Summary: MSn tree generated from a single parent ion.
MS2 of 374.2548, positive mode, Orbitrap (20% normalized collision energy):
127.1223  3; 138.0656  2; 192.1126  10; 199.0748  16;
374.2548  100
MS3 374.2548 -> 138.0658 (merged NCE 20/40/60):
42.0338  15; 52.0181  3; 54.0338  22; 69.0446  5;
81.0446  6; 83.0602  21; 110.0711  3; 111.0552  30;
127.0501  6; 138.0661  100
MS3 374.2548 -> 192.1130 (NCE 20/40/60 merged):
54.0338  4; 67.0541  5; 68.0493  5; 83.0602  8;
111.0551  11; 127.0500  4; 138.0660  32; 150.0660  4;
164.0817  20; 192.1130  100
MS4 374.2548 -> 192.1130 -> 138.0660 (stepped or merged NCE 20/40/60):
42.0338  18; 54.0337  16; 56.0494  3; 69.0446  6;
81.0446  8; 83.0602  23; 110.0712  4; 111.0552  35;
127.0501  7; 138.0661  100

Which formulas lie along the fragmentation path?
C20H32N5O2+ -(C14H24N2O)-> C6H8N3O+
C20H32N5O2+ -(C10H18N2O)-> C10H14N3O+ -(C4H6)-> C6H8N3O+
- Name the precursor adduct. [M+H]+
- Give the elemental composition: C20H31N5O2
- Proposed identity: 3-(4-{[4-(4-ethylpiperazin-1-yl)but-2-yn-1-yl]oxy}piperidin-1-yl)-1-methyl-1,2-dihydropyrazin-2-one
- Assigned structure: CCN1CCN(CC#CCOC2CCN(c3nccn(C)c3=O)CC2)CC1
